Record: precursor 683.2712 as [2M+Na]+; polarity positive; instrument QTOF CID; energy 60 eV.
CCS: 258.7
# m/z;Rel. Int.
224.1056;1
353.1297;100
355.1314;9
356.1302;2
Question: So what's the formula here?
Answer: C18H22N2O2S
Question: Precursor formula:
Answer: C36H44N4NaO4S2+
